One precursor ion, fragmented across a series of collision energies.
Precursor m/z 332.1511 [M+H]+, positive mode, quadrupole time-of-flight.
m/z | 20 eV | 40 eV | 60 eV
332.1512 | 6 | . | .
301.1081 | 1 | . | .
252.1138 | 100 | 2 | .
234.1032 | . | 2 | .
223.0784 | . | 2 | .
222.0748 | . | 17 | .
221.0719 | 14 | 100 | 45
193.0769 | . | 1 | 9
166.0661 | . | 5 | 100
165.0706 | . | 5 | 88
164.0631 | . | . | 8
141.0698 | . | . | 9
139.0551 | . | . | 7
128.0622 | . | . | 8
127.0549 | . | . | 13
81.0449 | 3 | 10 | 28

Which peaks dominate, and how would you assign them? 252.1138 C15H14N3O+, 221.0719 C14H9N2O+, 127.0549 C10H7+, 81.0449 C4H5N2+
Chemical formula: C19H17N5O
Report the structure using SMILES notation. O=C(c1cc(-c2ccc3ccccc3c2)[nH]n1)N(C)Cc1c[nH]cn1
